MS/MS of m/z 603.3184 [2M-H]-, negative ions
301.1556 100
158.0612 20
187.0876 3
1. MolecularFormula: C17H22N2O3
2. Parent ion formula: C34H43N4O6-
3. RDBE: 8
4. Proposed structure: N(CC(C)(O)C(C)C)C(=O)c1c(C)c(=O)[nH]c2ccccc12
5. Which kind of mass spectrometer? Bruker timsTOF Pro 2
6. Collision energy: 20/40/60 eV combined
7. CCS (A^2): 249.9
